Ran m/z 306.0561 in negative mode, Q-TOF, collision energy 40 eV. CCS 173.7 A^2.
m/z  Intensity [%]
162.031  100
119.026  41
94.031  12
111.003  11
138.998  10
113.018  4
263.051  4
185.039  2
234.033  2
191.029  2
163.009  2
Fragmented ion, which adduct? [M-H]-
Monoisotopic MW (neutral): 307.0627
Formulas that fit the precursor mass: C8H16F3N3O2S2 (-0.7 ppm), C13H13N3O4S (+2.3 ppm), C11H15FNO6P (+4.2 ppm), C11H10FN7OS (-5.8 ppm), C9H6F5N7 (+9.4 ppm); 61 CHNOPSFCl formulas within 10 ppm
Molecular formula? C13H13N3O4S
Which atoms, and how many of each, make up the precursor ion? C13H12N3O4S-
Canonical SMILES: c1(C(=O)Nc2nc(C)c(C(=O)OCC)s2)ccc(=O)[nH]c1
